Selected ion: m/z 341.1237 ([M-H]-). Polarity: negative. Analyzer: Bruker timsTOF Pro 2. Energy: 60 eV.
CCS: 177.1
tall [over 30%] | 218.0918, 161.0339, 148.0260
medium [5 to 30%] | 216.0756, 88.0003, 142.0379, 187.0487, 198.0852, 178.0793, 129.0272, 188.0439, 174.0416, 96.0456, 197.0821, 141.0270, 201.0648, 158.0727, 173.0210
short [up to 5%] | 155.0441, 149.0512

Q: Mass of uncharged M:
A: 342.1304
Q: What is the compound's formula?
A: C15H17F3N4O2
Q: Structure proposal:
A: Cc1nc(C)c(C(=O)N2CCCC(c3ncc(C(F)(F)F)[nH]3)C2)o1
